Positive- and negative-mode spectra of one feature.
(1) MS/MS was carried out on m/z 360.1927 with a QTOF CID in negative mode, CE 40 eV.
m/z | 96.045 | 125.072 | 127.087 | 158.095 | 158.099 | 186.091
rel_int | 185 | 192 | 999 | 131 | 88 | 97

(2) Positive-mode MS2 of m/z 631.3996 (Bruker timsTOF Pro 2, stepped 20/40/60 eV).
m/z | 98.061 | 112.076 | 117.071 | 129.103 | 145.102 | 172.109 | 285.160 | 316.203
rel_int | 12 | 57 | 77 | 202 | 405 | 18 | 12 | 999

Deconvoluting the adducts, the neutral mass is 315.1945 from 360.1927 as [M+HCOO]-, 315.1962 from 631.3996 as [2M+H]+.
Neutral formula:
C18H25N3O2
Label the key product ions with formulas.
from the [2M+H]+ precursor, 316.203 C18H26N3O2+, 145.102 C11H13+, 129.103 C6H13N2O+, 117.071 C9H9+, 112.076 C6H10NO+
Putative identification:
1-[(4-cyclobutylphenyl)methyl]-3-(1-methyl-6-oxopiperidin-3-yl)urea
Compound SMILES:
CN1CC(NC(=O)NCc2ccc(C3CCC3)cc2)CCC1=O
